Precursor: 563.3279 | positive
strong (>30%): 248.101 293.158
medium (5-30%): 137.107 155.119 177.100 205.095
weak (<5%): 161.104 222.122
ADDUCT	[2M+Na]+
NEUTRAL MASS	270.1692
FORMULA	C12H22N4O3
FRAGMENTS	293.158 C12H22N4NaO3+; 248.101 C10H15N3NaO3+; 222.122 C9H17N3NaO2+; 177.100 C8H14N2NaO+; 155.119 C8H15N2O+; 137.107 C8H13N2+
SMILES	N(C)(CC(=O)NC(=O)NCC)C1CCCCNC1=O
INSTRUMENT	Bruker timsTOF Pro 2
COLLISION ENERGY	20/40/60 eV combined
CCS	240.0
